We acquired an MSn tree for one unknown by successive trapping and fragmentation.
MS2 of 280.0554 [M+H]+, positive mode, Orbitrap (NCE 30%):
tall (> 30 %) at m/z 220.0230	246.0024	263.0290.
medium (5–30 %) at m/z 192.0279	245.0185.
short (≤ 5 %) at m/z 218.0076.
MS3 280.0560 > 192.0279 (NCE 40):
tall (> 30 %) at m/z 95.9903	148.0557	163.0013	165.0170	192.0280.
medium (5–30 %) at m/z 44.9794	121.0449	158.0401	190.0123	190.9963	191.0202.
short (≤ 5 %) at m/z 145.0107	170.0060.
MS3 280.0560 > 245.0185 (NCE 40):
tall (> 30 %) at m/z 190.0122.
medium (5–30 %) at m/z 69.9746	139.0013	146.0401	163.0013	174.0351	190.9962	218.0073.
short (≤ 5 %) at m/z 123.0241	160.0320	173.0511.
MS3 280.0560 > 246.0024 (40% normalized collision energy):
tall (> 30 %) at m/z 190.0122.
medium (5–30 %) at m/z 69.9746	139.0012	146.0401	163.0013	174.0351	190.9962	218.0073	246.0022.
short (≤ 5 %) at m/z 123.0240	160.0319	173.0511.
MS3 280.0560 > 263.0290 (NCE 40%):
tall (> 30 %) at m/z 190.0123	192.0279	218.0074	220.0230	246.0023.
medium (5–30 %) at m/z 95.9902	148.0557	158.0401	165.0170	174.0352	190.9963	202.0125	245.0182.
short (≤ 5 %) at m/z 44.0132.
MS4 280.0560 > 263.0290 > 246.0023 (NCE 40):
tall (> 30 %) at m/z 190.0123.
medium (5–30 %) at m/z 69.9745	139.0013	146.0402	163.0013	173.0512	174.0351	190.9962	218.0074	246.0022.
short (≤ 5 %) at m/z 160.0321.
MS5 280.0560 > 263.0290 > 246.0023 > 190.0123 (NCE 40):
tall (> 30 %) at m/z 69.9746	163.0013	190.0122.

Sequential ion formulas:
C12H11FN3O2S+ -(C2H4N2O2)-> C10H7FNS+
C12H11FN3O2S+ -(H5NO)-> C12H6FN2OS+
C12H11FN3O2S+ -(H6N2)-> C12H5FNO2S+
C12H11FN3O2S+ -(H3N)-> C12H8FN2O2S+ -(H3N)-> C12H5FNO2S+ -(C2O2)-> C10H5FNS+
1. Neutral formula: C12H10FN3O2S
2. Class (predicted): Thiophenes / Thiophene carboxylic acids and derivatives
3. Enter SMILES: NC(=O)Nc1sc(-c2ccc(F)cc2)cc1C(N)=O
4. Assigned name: TPCA-1
